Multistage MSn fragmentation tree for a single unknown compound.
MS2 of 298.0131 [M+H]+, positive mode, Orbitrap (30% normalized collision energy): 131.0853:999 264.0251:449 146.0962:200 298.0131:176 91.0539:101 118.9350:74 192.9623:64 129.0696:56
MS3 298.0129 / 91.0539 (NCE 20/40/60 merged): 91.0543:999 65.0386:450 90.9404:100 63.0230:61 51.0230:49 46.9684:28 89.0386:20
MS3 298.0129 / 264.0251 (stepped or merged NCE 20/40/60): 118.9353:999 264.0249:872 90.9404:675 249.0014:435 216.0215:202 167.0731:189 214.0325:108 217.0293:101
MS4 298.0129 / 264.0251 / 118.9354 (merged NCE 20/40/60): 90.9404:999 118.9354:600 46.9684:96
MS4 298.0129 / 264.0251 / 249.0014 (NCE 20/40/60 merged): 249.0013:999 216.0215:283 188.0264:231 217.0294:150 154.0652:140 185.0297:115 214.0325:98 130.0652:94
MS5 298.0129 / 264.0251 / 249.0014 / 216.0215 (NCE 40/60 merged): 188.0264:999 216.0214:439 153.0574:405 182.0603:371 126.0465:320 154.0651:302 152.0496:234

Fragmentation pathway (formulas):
C13H13ClNOS2+, minus C6H6ClNOS2 gives C7H7+
C13H13ClNOS2+, minus H2S gives C13H11ClNOS+, minus CH3 gives C12H8ClNOS+, minus HS gives C12H7ClNO+
Based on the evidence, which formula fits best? C13H12ClNOS2
Can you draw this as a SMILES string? CC1c2ccccc2CCN1c1ssc(=O)c1Cl
